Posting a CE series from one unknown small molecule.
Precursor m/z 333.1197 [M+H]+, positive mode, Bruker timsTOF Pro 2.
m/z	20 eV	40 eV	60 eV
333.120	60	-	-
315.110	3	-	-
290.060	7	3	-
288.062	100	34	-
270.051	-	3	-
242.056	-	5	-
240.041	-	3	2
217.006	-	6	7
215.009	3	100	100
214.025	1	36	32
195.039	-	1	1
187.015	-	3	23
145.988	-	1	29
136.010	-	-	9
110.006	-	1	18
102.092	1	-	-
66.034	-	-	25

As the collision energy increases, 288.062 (C11H12F2N3O2S+) gives way to 215.009 (C8H5F2N2OS+) as the dominant ion.
Neutral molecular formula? C13H18F2N4O2S
Elucidated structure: CN(C)CC(CO)NC(=O)c1cc2c(C(F)F)nn(C)c2s1
